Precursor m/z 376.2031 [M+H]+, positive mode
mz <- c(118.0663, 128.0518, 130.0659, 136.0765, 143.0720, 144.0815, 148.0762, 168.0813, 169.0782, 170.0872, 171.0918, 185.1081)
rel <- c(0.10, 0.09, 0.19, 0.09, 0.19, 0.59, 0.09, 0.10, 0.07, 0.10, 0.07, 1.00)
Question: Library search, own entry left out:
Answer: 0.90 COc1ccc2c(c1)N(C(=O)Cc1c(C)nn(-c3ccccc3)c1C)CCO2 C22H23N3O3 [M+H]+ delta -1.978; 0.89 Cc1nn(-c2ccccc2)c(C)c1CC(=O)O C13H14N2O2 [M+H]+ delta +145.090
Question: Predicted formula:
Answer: C23H25N3O2
Question: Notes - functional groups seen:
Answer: amide, methoxy, benzene ring, pyrazole
Question: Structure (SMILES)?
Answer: COc1ccc2c(c1)CCCN2C(=O)Cc1c(C)nn(-c2ccccc2)c1C
Question: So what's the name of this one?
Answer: 2-(3,5-dimethyl-1-phenyl-1H-pyrazol-4-yl)-1-(6-methoxy-1,2,3,4-tetrahydroquinolin-1-yl)ethan-1-one
Question: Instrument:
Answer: Bruker timsTOF Pro 2
Question: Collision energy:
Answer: 60 eV
Question: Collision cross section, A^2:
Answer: 198.3
